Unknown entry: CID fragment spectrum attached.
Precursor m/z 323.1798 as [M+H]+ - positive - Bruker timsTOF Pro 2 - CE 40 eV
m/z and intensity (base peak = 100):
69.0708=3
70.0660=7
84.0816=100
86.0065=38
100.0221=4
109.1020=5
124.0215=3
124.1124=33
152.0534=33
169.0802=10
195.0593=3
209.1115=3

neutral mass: 322.1715
precursor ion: C17H27N2O2S+
fragments: 124.1124 C8H14N+, 86.0065 C3H4NS+, 84.0816 C5H10N+
diagnostic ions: 84.0816 = tetrahydropyridinium (piperidine type)
formula: C17H26N2O2S
rdbe: 6
groups: amide, piperidine, thiazole
smiles: CCC(OC1CCCC1)C(=O)N1CCCCC1c1nccs1
